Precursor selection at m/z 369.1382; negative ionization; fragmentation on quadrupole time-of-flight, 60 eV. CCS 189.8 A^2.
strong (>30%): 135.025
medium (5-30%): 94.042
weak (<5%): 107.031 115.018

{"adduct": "[M-H]-", "neutral_mass": "370.1441", "formula": "C19H19FN4O3", "groups": "amide, methoxy, benzene ring, pyrrolidine, furan, pyrimidine, aryl fluoride", "smiles": "COC1CC(CNC(=O)c2coc3cc(F)ccc23)N(c2ccncn2)C1", "name": "6-fluoro-N-{[(2S,4S)-4-methoxy-1-(pyrimidin-4-yl)pyrrolidin-2-yl]methyl}-1-benzofuran-3-carboxamide"}
